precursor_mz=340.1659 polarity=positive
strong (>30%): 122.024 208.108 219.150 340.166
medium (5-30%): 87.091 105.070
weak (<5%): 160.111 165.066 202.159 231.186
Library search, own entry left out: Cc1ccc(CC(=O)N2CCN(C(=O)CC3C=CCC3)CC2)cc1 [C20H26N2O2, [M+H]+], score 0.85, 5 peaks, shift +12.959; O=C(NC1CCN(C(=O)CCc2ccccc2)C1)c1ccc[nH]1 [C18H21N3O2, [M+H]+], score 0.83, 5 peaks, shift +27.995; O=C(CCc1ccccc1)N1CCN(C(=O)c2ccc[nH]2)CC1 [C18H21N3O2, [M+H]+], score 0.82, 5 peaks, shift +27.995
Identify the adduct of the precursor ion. [M+H]+
Neutral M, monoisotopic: 339.1583
What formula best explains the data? C19H21N3O3
Peak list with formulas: 219.150 C13H19N2O+; 208.108 C10H14N3O2+; 122.024 C6H4NO2+; 105.070 C8H9+; 87.091 C4H11N2+
Which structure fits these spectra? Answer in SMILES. Cc1ccccc1CC(=O)N1CCN(C(=O)c2ccc(=O)[nH]c2)CC1
Instrument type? Bruker timsTOF Pro 2
Which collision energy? 20 eV
CCS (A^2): 184.7
